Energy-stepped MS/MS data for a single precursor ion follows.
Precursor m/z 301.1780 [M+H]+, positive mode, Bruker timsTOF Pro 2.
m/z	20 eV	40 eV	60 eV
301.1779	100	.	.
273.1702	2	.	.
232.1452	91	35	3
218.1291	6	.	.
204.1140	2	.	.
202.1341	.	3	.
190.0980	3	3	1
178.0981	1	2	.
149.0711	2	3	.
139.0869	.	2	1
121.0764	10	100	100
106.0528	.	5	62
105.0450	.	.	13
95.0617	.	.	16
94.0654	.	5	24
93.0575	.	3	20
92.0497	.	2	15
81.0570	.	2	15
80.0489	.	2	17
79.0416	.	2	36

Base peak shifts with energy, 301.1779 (C15H21N6O+) first, then 121.0764 (C7H9N2+) at the top of the ramp.
Exercise: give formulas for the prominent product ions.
232.1452 C13H18N3O+, 121.0764 C7H9N2+, 106.0528 C6H6N2+, 105.0450 C6H5N2+, 95.0617 C5H7N2+, 94.0654 C6H8N+, 93.0575 C6H7N+, 92.0497 C6H6N+
Q: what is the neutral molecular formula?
C15H20N6O
What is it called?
N,N-dimethyl-2-[(2S)-2-[(1H-1,2,3-triazol-1-yl)methyl]pyrrolidine-1-carbonyl]pyridin-4-amine
Give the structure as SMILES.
CN(C)c1ccnc(C(=O)N2CCCC2Cn2ccnn2)c1
